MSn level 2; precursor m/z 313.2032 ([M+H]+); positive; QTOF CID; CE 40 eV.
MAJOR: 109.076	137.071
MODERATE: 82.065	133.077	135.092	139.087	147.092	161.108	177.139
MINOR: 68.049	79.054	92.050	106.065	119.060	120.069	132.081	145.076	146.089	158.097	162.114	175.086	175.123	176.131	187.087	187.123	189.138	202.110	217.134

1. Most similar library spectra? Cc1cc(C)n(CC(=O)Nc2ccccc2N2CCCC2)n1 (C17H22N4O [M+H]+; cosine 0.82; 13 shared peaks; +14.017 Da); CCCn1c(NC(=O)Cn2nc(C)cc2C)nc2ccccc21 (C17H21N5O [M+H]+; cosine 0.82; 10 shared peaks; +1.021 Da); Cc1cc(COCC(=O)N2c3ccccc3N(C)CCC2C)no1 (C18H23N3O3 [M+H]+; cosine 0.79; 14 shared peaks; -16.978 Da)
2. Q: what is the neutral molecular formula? C18H24N4O
3. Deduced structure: Cc1cc(C)n(CC(=O)N2c3ccccc3N(C)CCC2C)n1
